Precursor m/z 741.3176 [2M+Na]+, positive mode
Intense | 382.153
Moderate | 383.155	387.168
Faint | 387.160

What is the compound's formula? C19H22FN3O3
Which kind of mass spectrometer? Bruker timsTOF Pro 2
Collision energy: 20/40/60 eV combined
Collision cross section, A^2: 266.4
